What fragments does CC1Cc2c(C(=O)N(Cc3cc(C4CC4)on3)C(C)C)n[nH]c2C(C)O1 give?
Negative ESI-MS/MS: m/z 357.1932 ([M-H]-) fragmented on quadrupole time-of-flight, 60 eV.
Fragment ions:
65.9979 14
107.0610 12
108.0457 100
132.0568 4
